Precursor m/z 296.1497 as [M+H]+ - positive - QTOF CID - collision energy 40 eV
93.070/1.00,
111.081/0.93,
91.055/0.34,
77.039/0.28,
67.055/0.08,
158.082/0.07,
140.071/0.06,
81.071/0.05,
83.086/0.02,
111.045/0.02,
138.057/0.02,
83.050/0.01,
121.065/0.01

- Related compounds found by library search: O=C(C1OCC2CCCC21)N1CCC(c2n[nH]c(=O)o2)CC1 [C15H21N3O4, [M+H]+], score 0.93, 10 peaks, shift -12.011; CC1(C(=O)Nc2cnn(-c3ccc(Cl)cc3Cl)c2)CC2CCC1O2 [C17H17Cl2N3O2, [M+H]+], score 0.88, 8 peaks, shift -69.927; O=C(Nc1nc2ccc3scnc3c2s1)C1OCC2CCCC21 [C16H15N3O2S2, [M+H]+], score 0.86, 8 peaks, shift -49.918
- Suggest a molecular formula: C15H21NO5
- Which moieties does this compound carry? carboxylic acid, amide, pyrrolidine
- Canonical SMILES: O=C(C1OCC2CCCC21)N1CC2COCC2(C(=O)O)C1
